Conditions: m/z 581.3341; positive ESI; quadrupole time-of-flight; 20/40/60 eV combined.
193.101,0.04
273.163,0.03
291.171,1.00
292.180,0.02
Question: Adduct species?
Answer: [2M+H]+
Question: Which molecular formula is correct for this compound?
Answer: C16H22N2O3
Question: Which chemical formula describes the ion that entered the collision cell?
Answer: C32H45N4O6+
Question: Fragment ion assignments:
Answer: 291.171 C16H23N2O3+
Question: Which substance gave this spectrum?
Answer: 4-{7,7-dimethyl-6-oxa-9-azaspiro[4.5]decane-9-carbonyl}-1,2-dihydropyridin-2-one
Question: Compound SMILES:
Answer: CC1(C)CN(C(=O)c2cc[nH]c(=O)c2)CC2(CCCC2)O1
